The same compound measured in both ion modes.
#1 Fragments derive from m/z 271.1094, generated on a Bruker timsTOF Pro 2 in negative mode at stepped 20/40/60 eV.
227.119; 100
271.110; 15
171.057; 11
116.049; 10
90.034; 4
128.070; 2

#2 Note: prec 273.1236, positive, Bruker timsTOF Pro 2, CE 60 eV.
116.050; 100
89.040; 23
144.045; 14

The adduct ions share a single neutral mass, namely 272.1167 from 271.1094 as [M-H]-, 272.1163 from 273.1236 as [M+H]+.
Which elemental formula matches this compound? C15H16N2O3. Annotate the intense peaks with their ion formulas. from the [M-H]- precursor, 227.119 C14H15N2O-; 171.057 C10H7N2O-; 116.049 C8H6N-; 90.034 C6H4N-. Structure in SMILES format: O=C(O)CC1CCCN1C(=O)c1ccc2[nH]ccc2c1. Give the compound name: 2-[1-(1H-indole-5-carbonyl)pyrrolidin-2-yl]acetic acid.
